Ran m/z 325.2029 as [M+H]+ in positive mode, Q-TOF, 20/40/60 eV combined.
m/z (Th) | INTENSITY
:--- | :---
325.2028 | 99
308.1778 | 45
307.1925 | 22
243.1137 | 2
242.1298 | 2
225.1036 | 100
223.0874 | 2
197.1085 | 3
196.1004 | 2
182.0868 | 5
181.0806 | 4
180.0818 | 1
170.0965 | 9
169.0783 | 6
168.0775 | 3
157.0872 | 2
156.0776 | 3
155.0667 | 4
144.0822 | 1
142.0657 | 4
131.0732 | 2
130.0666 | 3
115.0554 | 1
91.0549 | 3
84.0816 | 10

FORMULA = C19H24N4O
SMILES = C1Cc2c(C(=O)N3CCCC3CN)nn(-c3ccccc3C)c2C1
NAME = 1-{1-[1-(2-methylphenyl)-1H,4H,5H,6H-cyclopenta[c]pyrazole-3-carbonyl]pyrrolidin-2-yl}methanamine
